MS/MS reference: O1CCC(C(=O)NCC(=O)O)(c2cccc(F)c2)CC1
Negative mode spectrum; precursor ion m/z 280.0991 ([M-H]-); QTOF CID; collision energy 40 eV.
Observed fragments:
low (below 5%): 74.0241 [C2H4NO2-],122.0406 [C7H5FN-],234.0940 [C13H13FNO2-],236.1075 [C13H15FNO2-]
mid (5-30%): 95.0300 [C6H4F-],121.0461 [C8H6F-],135.0608 [C9H8F-],147.0617 [C10H8F-],159.0620 [C11H8F-],175.0577 [C11H8FO-],206.1005 [C12H13FNO-]
high (above 30% of base peak): 100.0042 [C3H2NO3-],149.0770 [C10H10F-],177.0729 [C11H10FO-],179.0874 [C11H12FO-]
Ion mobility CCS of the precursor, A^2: 168.0
